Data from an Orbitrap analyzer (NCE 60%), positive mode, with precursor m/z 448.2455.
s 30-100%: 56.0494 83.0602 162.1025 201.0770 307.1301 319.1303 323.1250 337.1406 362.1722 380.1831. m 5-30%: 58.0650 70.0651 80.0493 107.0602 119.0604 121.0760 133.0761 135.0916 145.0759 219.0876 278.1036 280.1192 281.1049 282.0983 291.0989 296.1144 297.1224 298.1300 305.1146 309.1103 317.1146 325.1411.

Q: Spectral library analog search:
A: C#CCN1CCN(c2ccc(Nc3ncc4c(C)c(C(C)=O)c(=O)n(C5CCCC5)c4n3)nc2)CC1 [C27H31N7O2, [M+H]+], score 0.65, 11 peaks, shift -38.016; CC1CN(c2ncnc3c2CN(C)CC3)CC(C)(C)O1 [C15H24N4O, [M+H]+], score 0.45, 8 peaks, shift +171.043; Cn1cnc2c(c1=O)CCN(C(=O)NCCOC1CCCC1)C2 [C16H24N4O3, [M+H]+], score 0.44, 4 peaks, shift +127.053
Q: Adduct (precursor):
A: [M+H]+
Q: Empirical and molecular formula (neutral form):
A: C24H29N7O2
Q: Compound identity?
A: Palbociclib
Q: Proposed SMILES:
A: C1CN(c2ccc(Nc3ncc4c(C)c(C(C)=O)c(=O)n(C5CCCC5)c4n3)nc2)CCN1
